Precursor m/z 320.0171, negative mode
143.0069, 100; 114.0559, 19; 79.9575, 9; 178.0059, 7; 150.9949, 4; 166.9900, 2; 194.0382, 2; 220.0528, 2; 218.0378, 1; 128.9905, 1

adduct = [M-H]-
formula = C12H13ClFNO4S
precursor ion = C12H12ClFNO4S-
fragments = 143.0069 C7H5ClF-, 114.0559 C5H8NO2-, 79.9575 O3S-
name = 2-[N-(prop-2-en-1-yl)(5-chloro-2-fluorophenyl)methanesulfonamido]acetic acid
smiles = C=CCN(CC(=O)O)S(=O)(=O)Cc1cc(Cl)ccc1F
instrument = Bruker timsTOF Pro 2
collision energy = 40 eV
ccs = 165.6
